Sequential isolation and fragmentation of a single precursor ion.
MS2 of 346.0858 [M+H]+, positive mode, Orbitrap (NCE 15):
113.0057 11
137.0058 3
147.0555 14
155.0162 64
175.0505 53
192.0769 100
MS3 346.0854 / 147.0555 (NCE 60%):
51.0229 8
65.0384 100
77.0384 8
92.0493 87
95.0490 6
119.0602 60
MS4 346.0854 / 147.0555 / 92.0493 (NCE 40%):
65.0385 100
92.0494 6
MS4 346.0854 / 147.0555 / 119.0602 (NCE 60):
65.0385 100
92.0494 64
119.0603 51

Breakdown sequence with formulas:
C16H16N3O4S+, minus C8H9NO3S gives C8H7N2O+, minus C2HNO gives C6H6N+
C16H16N3O4S+, minus C8H9NO3S gives C8H7N2O+, minus CO gives C7H7N2+
Neutral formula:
C16H15N3O4S
Give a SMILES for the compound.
O=C(O)CC(NC(=O)Cn1c(=O)[nH]c2ccccc21)c1cccs1
